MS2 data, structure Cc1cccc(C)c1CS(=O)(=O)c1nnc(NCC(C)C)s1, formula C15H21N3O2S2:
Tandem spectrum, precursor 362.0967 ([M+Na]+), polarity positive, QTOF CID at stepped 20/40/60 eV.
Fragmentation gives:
91.055/18 [C7H7+] 117.070/9 [C9H9+] 119.086/100 [C9H11+] 121.075/21 180.056/2 239.151/6 362.095/35 [C15H21N3NaO2S2+]
CCS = 183.2
